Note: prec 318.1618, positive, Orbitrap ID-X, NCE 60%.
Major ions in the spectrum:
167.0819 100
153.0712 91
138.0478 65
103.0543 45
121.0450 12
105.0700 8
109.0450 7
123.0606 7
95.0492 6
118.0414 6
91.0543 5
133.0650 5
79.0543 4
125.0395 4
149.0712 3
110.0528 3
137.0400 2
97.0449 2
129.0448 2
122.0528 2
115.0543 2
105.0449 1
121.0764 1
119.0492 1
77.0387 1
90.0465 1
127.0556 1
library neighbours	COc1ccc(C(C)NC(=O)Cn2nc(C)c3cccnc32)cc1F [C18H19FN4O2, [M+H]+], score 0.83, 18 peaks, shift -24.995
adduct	[M+H]+
candidate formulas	C10H20FN9S (-0.4 ppm), C9H22ClF2N7O (+0.9 ppm), C8H22F2N7O2P (+1.4 ppm), C17H20FN3O2 (+1.8 ppm), C12H21ClFN7 (+4.5 ppm); 14 CHNOPSFCl formulas within 5 ppm
formula	C17H20FN3O2
rdbe	9
smiles	COc1ccc(C(C)NC(=O)c2cn3c(n2)CCCC3)cc1F
